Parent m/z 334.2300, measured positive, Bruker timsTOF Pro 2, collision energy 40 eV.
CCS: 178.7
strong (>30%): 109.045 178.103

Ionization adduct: [M+H]+
Formula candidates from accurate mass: C16H29F2N3O2 (-0.2 ppm), C11H27N9O3 (-2.9 ppm), C19H28FN3O (+3.2 ppm), C9H26F3N9O (+4.4 ppm), C22H27N3 (+6.7 ppm); 14 CHNOPSFCl formulas within 10 ppm
Anyone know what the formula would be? C19H28FN3O
Major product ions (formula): 178.103 C11H13FN+; 109.045 C7H6F+
Does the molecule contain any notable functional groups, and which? amide, secondary amine, tertiary amine, benzene ring, piperidine, pyrrolidine, aryl fluoride
Structural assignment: CNCC1CCCN(C(=O)C2CCCN2Cc2ccc(F)cc2)C1
